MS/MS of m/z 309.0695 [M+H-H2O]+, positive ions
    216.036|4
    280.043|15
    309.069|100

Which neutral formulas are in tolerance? C10H19F4O3PS (-0.2 ppm), C17H14N2O3S (+0.8 ppm), C11H20Cl2N4OS (-2.1 ppm), C11H17Cl2FN4O2 (+4.7 ppm), C16H19ClO3S (-4.8 ppm); 45 CHNOPSFCl formulas within 5 ppm. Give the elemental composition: C17H14N2O3S. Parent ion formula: C17H13N2O2S+. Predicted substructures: alcohol; benzene ring; furan; thiophene. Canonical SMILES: o1c(NCC(O)c2ccc(-c3ccco3)s2)nc2ccccc12. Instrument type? Orbitrap ID-X. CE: 20% (normalized).
